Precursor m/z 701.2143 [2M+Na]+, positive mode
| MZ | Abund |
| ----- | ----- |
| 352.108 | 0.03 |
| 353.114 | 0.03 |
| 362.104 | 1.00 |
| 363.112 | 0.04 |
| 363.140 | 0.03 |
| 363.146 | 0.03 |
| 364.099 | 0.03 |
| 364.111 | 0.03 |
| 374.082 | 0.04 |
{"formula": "C16H21NO5S", "instrument": "Bruker timsTOF Pro 2", "collision_energy": "20 eV", "ccs": "252.0"}
